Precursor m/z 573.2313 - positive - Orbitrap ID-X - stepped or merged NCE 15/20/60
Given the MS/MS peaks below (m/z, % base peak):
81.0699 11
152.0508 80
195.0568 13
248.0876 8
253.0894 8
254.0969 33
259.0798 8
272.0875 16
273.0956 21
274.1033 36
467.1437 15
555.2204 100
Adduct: [M+H]+
Formula: C32H30F2N4O4
Smiles: Cc1c(-c2c(F)cc(C(N)=O)c3[nH]c4c(c23)CCC(C(C)(C)O)C4)cccc1-n1c(=O)c2cccc(F)c2n(C)c1=O
